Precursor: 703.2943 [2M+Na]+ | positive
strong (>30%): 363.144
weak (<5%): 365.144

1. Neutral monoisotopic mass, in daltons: 340.1535
2. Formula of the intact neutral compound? C18H20N4O3
3. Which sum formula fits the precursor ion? C36H40N8NaO6+
4. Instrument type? Bruker timsTOF Pro 2
5. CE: stepped 20/40/60 eV
6. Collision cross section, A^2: 243.2
